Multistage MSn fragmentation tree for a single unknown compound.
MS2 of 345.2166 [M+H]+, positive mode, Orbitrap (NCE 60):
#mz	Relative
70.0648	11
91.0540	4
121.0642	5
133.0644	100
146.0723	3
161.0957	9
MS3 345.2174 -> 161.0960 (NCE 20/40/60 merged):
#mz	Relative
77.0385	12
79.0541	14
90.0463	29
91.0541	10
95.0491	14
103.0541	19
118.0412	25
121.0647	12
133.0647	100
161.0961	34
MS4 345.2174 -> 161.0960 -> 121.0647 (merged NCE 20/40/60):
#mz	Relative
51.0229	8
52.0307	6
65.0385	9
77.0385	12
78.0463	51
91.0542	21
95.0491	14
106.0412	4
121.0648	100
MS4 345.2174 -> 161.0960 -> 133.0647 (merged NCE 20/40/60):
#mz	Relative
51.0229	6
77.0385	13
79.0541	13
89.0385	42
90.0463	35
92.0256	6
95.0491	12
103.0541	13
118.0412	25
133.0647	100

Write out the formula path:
C20H29N2O3+ -(C9H16N2O2)-> C11H13O+ -(C3H4)-> C8H9O+
C20H29N2O3+ -(C9H16N2O2)-> C11H13O+ -(C2H4)-> C9H9O+
- Suggest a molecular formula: C20H28N2O3
- Give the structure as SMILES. COc1ccc(C2(C(=O)N3CCC(N(C)C(C)=O)CC3)CCC2)cc1
